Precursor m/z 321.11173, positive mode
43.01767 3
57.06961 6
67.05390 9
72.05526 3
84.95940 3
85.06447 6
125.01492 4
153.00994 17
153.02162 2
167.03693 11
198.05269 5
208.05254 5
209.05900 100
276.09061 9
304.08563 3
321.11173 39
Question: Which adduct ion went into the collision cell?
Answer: [M+H]+
Question: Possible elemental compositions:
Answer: C15H17ClN4O2 (+1.4 ppm), C15H16F4O3 (+2.8 ppm), C13H22ClN2O3P (-3.8 ppm); 34 CHNOPSFCl formulas within 5 ppm
Question: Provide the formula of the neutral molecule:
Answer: C15H17ClN4O2
Question: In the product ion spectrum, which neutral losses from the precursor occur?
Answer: CH3NO (formamide (or NH3 + CO)) to 276.09061
Question: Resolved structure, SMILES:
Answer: Cn1nc(-c2ccccc2Cl)nc1NC(=O)C1CCOCC1
Question: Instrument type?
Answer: Orbitrap ID-X
Question: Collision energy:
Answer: stepped or merged NCE 20/30/60
